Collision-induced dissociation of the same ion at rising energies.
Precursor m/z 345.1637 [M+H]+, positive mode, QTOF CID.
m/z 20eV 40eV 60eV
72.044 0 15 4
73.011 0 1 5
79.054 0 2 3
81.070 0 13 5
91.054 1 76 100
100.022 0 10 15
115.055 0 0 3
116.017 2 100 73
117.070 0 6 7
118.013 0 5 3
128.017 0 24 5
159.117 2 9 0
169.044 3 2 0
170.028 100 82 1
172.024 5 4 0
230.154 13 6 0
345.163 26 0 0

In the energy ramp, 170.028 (C7H8NO2S+) starts as the base peak and 91.054 (C7H7+) ends as it.
Fragments	230.154 C15H20NO+; 170.028 C7H8NO2S+; 128.017 C5H6NOS+; 116.017 C4H6NOS+; 100.022 C4H6NS+; 91.054 C7H7+; 81.070 C6H9+; 72.044 C3H6NO+
Formula	C19H24N2O2S
Smiles	Cc1csc(=O)n1CCC(=O)NCC1(c2ccccc2)CCCC1
Name	3-(4-methyl-2-oxo-2,3-dihydro-1,3-thiazol-3-yl)-N-[(1-phenylcyclopentyl)methyl]propanamide
